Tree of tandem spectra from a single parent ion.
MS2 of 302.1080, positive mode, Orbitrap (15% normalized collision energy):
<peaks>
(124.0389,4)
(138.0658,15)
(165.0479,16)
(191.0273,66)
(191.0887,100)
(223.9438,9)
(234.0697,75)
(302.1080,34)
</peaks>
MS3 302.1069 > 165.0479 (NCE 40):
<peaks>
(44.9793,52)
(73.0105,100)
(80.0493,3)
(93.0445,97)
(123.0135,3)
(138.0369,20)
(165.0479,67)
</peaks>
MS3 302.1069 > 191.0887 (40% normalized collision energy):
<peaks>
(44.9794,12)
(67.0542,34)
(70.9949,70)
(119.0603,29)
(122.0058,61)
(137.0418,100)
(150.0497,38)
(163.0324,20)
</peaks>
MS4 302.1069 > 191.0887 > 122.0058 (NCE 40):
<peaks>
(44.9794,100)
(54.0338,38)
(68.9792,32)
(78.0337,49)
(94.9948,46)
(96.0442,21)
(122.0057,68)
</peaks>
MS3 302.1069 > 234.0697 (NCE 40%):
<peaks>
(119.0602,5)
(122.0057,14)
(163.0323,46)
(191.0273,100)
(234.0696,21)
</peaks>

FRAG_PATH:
C14H16N5OS+ -(C6H7N3O)-> C8H9N2S+
C14H16N5OS+ -(C3H4N2)-> C11H12N3OS+
- PRECURSOR_TYPE: [M+H]+
- MolecularFormula: C14H15N5OS
- Inferred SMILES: Cc1nc(-n2cccc2)sc1C(=O)NCCn1cccn1
